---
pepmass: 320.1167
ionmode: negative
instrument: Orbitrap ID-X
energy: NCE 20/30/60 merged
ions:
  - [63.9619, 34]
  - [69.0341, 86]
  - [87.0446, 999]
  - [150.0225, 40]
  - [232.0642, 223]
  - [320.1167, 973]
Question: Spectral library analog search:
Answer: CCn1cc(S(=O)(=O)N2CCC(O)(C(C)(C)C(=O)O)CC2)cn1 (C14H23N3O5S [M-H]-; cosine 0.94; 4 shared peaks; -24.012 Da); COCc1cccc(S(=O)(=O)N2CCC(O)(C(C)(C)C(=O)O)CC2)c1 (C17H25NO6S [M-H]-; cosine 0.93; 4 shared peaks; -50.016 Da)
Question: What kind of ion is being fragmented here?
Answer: [M-H]-
Question: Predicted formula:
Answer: C13H23NO6S
Question: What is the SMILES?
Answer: CC(C)(C(=O)O)C1(O)CCN(S(=O)(=O)C2CCOC2)CC1
